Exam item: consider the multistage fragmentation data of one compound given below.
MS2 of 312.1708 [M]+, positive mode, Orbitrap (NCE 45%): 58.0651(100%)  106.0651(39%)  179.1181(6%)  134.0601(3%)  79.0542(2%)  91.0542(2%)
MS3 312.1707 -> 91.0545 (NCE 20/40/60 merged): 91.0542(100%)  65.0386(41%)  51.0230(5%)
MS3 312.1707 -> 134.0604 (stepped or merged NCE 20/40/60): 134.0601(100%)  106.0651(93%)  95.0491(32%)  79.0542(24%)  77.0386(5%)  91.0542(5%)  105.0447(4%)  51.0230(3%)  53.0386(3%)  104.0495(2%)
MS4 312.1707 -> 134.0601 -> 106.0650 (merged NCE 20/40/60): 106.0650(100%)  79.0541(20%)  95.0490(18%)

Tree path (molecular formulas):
C18H22N3O2+ -(C10H14N2O)-> C8H8NO+ -(CO)-> C7H8N+
formula: C18H22N3O2+
name: Carcainium
smiles: C[N+](C)(CC(=O)Nc1ccccc1)CC(=O)Nc1ccccc1
